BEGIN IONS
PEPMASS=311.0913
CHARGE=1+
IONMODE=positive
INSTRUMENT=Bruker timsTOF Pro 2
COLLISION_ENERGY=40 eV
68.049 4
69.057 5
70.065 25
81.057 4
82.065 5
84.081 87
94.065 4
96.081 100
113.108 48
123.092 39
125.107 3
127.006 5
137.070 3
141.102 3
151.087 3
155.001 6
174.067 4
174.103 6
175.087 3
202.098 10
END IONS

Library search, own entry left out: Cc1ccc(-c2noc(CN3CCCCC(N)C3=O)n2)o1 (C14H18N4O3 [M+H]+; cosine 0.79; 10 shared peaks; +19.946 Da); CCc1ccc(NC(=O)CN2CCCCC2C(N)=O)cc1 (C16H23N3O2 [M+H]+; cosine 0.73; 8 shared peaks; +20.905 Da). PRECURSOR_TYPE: [M+H]+. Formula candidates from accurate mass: C13H15ClN4O3 (+2.4 ppm), C7H17ClF2N4O5 (-4.9 ppm), C11H19FN2O3S2 (+6.2 ppm), C11H19O8P (+7.3 ppm); 64 CHNOPSFCl formulas within 10 ppm. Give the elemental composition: C13H15ClN4O3. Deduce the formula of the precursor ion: C13H16ClN4O3+. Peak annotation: 123.092 C7H11N2+; 113.108 C6H13N2+; 96.081 C6H10N+; 84.081 C5H10N+; 70.065 C4H8N+. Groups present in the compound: lactam; primary amine; furan; aryl chloride. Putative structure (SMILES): c1(CN2CCCCC(N)C2=O)nc(-c2ccc(Cl)o2)no1.
